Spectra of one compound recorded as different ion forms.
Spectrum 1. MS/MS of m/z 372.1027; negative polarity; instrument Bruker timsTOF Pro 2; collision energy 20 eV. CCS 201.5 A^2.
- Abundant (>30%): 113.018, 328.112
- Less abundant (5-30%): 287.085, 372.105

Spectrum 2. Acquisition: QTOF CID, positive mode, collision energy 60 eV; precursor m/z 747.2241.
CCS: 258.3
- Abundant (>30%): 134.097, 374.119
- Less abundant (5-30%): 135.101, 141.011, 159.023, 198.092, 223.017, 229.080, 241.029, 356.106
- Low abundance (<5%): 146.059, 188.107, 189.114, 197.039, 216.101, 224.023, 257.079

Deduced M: 373.1100 from 372.1027 as [M-H]-; 373.1084 from 747.2241 as [2M+H]+.
{"formula": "C18H19N3O4S", "fragments": "from the [M-H]- precursor, 328.112 C17H18N3O2S-; 113.018 C4H5N2S-", "smiles": "s1cc(C(=O)O)nc1CNC(=O)C1CC(=O)N(c2cccc(C)c2C)C1"}
